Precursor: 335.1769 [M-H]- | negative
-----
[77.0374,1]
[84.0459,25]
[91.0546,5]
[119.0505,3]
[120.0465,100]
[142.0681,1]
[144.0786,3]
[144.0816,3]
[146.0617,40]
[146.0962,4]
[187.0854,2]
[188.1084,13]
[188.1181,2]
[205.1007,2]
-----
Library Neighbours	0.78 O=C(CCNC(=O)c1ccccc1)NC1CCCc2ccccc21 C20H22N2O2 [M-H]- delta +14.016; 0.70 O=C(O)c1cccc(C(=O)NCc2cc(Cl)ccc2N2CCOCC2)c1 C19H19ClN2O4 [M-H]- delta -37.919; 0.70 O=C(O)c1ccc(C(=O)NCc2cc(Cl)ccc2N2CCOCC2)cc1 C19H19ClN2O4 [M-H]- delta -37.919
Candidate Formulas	C21H24N2O2 (+1.2 ppm), C17H30ClFO3 (-7.7 ppm), C9H21F5N8 (+9.6 ppm); 32 CHNOPSFCl formulas within 10 ppm
Formula	C21H24N2O2
Fragments	188.1084 C12H14NO-; 146.0617 C9H8NO-; 120.0465 C7H6NO-; 91.0546 C7H7-; 84.0459 C4H6NO-
Smiles	CC(CC(=O)NC1CCCc2ccccc21)NC(=O)c1ccccc1
Instrument	Bruker timsTOF Pro 2
Collision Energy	40 eV
Ccs	182.0
